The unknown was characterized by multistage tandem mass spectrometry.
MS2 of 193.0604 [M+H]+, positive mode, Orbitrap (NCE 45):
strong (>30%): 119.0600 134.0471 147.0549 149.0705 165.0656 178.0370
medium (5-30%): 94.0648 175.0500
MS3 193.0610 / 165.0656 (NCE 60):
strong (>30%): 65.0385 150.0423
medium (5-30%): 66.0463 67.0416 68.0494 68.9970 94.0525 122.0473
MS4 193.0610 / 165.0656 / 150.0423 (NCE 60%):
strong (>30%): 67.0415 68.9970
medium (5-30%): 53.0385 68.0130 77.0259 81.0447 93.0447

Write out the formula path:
C9H9N2O3+, minus CO gives C8H9N2O2+, minus CH3 gives C7H6N2O2+
Q: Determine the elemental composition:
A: C9H8N2O3
Q: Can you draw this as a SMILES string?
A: Cn1ncc2c(O)cc(C(=O)O)cc21
